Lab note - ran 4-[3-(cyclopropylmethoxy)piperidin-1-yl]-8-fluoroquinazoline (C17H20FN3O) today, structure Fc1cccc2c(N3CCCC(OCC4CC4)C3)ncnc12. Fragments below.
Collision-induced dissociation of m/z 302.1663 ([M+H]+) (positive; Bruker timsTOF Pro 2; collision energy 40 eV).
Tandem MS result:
above 30% of base peak at m/z 164.0626 [C8H7FN3+] / 176.0627 [C9H7FN3+] / 190.0785 [C10H9FN3+] / 202.0783 [C11H9FN3+] / 230.1095 [C13H13FN3+] / 248.1202 [C13H15FN3O+] / 302.1670 [C17H21FN3O+].
5-30% at m/z 148.0437 [C8H5FN2+] / 149.0516 [C8H6FN2+] / 188.0633 [C10H7FN3+] / 189.0729 / 217.1017 / 218.1093 [C12H13FN3+] / 246.1045 [C13H13FN3O+].
below 5% at m/z 162.0595 / 165.0468 / 175.0672 [C10H8FN2+] / 187.0676 [C11H8FN2+] / 203.0991 [C12H12FN2+].
